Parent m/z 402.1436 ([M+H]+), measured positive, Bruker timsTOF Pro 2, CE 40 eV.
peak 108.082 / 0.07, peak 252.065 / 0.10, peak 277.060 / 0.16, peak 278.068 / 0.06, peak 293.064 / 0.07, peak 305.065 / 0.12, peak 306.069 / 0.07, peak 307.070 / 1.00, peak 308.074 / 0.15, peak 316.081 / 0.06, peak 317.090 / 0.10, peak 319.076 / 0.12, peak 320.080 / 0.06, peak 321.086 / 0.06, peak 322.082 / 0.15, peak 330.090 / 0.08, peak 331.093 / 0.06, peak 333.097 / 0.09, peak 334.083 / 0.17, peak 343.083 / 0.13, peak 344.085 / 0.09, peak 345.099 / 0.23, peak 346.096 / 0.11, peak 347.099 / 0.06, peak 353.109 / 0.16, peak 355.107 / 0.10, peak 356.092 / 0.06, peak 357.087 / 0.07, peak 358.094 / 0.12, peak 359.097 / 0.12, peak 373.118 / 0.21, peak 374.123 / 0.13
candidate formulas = C21H18F3N3O2 (+3.0 ppm), C16H25ClN5O3P (-5.1 ppm), C18H27NO5S2 (+8.1 ppm), C11H22ClF2N9OS (+9.6 ppm); 139 CHNOPSFCl formulas within 10 ppm
formula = C21H18F3N3O2
precursor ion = C21H19F3N3O2+
groups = amide; benzene ring; pyridine; piperidine; trifluoromethyl
smiles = Cc1noc2nc(-c3cccc(C(F)(F)F)c3)cc(C(=O)N3CCCC4CC43)c12
name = 2-{3-methyl-6-[3-(trifluoromethyl)phenyl]-[1,2]oxazolo[5,4-b]pyridine-4-carbonyl}-2-azabicyclo[4.1.0]heptane
